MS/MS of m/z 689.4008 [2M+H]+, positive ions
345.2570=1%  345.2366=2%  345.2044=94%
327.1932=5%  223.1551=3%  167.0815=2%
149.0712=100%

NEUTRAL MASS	344.1961
FORMULA	C17H24N6O2
FRAGMENTS	345.2044 C17H25N6O2+, 327.1932 C17H23N6O+, 149.0712 C8H9N2O+
SMILES	CN(C)c1ccncc1C(=O)NCC1CC(c2nncn2C)CC1O
INSTRUMENT	Bruker timsTOF Pro 2
COLLISION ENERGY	60 eV
CCS	247.8
